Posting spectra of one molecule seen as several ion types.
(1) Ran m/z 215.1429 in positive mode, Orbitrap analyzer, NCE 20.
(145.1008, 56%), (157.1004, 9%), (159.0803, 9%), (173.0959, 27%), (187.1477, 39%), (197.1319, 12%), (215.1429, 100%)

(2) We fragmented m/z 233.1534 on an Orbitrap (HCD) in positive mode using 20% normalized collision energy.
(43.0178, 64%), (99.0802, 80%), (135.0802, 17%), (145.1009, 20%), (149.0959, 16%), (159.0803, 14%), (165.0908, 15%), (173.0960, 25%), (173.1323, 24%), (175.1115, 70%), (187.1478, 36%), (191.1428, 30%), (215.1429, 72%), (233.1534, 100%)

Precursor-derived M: 250.1568 from 215.1429 as [M+H-2H2O]+, 250.1567 from 233.1534 as [M+H-H2O]+.
Formula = C15H22O3
Fragments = from the [M+H-H2O]+ precursor, 215.1429 C15H19O+; 187.1478 C14H19+; 175.1115 C12H15O+; 99.0802 C6H11O+; 43.0178 C2H3O+
Np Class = Terpenoids > Sesquiterpenoids
Name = Procurcumadiol
Smiles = CC1=CC(=O)C(=C(C)C)CC2(O)C1CCC2(C)O
